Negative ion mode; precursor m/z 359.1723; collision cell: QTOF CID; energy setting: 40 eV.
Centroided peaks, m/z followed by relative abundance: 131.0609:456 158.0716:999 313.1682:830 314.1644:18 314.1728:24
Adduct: [M+HCOO]-
Neutral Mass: 314.1743
Candidate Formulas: C17H22N4O2 (-0.6 ppm), C16H26O6 (+3.7 ppm), C14H23FN4O3 (-4.2 ppm), C13H18N10 (+8.0 ppm), C12H28FN2O4P (-9.5 ppm); 28 CHNOPSFCl formulas within 10 ppm
Formula: C17H22N4O2
Smiles: Cn1cc(-c2cncc(C(=O)NC3CCC(CO)CC3)c2)cn1
